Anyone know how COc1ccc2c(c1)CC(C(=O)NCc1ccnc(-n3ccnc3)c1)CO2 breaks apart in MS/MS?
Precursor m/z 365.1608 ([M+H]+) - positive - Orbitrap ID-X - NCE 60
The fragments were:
Peak	Product m/z	Int.	label
1	107.0604	3	C6H7N2+
2	131.0604	3	C8H7N2+
3	135.0805	2	C9H11O+
4	146.0713	7	C8H8N3+
5	158.0713	20	C9H8N3+
6	159.0791	17	C9H9N3+
7	173.0824	11	C9H9N4+
8	175.0982	4	C9H11N4+
9	229.1086	100	C12H13N4O+
